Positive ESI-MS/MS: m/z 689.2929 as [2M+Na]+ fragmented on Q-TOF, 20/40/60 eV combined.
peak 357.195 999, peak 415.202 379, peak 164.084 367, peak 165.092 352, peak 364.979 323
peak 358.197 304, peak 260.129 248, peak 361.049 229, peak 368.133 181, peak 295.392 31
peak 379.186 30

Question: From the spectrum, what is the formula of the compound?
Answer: C17H23N3O2S
Question: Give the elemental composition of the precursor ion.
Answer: C34H46N6NaO4S2+
Question: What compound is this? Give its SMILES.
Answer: CSc1[nH]c(=O)c(C(=O)NCC2(CC(C)C)CCC2)cc1C#N
